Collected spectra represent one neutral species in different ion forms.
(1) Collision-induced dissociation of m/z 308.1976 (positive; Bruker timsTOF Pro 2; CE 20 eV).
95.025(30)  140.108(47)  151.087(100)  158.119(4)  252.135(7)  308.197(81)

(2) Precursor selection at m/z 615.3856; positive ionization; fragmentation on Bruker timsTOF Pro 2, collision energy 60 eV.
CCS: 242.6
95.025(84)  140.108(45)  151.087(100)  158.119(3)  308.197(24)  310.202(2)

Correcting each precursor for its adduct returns 307.1903 from 308.1976 as [M+H]+; 307.1892 from 615.3856 as [2M+H]+.
Formula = C16H25N3O3
Fragments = from the [M+H]+ precursor, 252.135 C12H18N3O3+; 158.119 C8H16NO2+; 151.087 C8H11N2O+; 140.108 C8H14NO+; 95.025 C4H3N2O+
Smiles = CC(C)(C)n1cc(C(=O)N2CCCCC2CCC(=O)O)cn1
Name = 3-[1-(1-tert-butyl-1H-pyrazole-4-carbonyl)piperidin-2-yl]propanoic acid
